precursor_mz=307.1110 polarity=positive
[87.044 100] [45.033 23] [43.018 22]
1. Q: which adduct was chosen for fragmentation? [M+H]+
2. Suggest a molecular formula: C15H18N2O3S
3. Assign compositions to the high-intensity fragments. 87.044 C4H7O2+; 45.033 C2H5O+; 43.018 C2H3O+
4. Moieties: ester, thioether, benzene ring, pyrimidine
5. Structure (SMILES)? CCOC(=O)CCCSc1nc2ccccc2c(=O)n1C
6. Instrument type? Orbitrap ID-X
7. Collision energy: NCE 60%
